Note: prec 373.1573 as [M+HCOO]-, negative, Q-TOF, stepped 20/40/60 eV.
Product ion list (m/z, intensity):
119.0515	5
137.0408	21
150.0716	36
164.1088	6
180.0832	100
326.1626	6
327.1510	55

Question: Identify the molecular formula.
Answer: C19H21FN2O2
Question: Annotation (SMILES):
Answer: c1ccccc1C(C)NC(=O)N1CCOC(c2ccc(F)cc2)C1
Question: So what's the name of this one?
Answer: 2-(4-fluorophenyl)-N-(1-phenylethyl)morpholine-4-carboxamide
